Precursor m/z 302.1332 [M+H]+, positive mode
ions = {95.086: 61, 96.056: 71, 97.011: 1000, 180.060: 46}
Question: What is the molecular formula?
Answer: C16H19N3OS
Question: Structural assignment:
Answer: O=C(Nc1ccnn1Cc1ccsc1)C1CC2CCC1C2
Question: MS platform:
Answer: Bruker timsTOF Pro 2
Question: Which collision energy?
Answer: 40 eV
Question: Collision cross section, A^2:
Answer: 174.6
